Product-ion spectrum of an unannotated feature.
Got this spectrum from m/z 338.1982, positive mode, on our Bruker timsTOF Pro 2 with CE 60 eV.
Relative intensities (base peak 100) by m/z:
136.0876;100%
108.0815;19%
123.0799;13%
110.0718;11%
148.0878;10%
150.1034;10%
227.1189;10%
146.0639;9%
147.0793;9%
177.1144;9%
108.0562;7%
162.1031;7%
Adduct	[M+H]+
Neutral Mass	337.1903
Precursor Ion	C19H24N5O+
Fragments	227.1189 C14H15N2O+, 177.1144 C9H13N4+, 150.1034 C8H12N3+, 148.0878 C8H10N3+, 136.0876 C7H10N3+, 123.0799 C8H11O+, 110.0718 C5H8N3+, 108.0815 C7H10N+
Formula	C19H23N5O
Rdbe	11
Groups	tertiary amine, nitrile, benzene ring, piperidine
Smiles	N#Cc1cccc(OCCN2CCC(c3n[nH]c(C4CC4)n3)CC2)c1
